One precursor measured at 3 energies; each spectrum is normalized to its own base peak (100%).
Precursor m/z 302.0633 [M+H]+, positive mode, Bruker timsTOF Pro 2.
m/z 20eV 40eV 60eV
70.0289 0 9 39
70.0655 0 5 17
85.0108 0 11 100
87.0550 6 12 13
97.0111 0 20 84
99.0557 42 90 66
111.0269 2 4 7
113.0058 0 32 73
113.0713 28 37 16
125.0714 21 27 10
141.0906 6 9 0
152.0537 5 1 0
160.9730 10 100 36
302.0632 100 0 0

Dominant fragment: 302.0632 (C11H16N3O3S2+) at low energy, 85.0108 (C4H5S+) at high energy.
1. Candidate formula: C11H15N3O3S2
2. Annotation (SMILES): Cc1ccsc1S(=O)(=O)N1CC(N2CCNC2=O)C1
3. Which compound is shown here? 1-{1-[(3-methylthiophen-2-yl)sulfonyl]azetidin-3-yl}imidazolidin-2-one
